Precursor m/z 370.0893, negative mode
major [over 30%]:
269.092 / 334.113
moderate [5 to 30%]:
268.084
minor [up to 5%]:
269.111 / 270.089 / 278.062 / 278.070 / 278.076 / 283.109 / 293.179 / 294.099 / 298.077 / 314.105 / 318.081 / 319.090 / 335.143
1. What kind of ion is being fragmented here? [M+Cl]-
2. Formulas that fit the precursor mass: C10H18F5N5S (-1.2 ppm), C15H15F2N5O2 (+1.5 ppm), C12H21F4NO3S (+6.2 ppm), C7H23Cl2N9S (+7.4 ppm), C15H20F3NO2S (+9.6 ppm); 60 CHNOPSFCl formulas within 10 ppm
3. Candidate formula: C15H15F2N5O2
4. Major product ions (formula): 334.113 C15H14F2N5O2-, 269.092 C13H11N5O2-, 268.084 C13H10N5O2-
5. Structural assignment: c1nn(C)c2nc(C)nc(Nc3ccc(OC(F)F)c(OC)c3)c12
6. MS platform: Bruker timsTOF Pro 2
7. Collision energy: stepped 20/40/60 eV
8. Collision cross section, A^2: 247.9
